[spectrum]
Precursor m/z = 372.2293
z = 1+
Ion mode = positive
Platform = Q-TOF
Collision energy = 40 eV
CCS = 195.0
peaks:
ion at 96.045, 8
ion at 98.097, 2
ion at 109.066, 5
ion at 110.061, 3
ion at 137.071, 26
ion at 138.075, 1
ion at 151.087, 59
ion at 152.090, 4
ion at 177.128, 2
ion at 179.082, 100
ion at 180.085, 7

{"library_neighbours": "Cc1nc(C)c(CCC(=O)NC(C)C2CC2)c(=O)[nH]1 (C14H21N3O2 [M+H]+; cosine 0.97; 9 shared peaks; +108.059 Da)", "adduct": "[M+H]+", "formula": "C21H29N3O3", "smiles": "CCc1ccc(C2CCCCCN2C(=O)CCc2c(C)nc(C)[nH]c2=O)o1"}
